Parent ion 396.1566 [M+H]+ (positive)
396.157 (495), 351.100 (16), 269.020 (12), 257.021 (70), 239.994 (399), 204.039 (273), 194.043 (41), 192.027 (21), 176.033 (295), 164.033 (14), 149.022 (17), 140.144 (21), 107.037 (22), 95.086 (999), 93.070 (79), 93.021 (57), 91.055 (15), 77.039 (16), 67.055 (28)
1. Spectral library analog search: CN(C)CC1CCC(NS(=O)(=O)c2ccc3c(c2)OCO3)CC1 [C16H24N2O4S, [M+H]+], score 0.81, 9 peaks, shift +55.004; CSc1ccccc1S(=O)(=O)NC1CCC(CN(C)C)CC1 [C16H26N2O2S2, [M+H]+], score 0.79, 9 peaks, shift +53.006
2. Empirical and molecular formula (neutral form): C16H24F3N3O3S
3. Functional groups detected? tertiary amine, sulfonamide, pyridine, trifluoromethyl
4. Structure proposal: CN(C)CC1CCC(NS(=O)(=O)c2ccc(OCC(F)(F)F)nc2)CC1
5. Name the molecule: N-{4-[(dimethylamino)methyl]cyclohexyl}-6-(2,2,2-trifluoroethoxy)pyridine-3-sulfonamide
6. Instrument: Bruker timsTOF Pro 2
7. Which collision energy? 40 eV
8. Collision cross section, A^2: 202.0
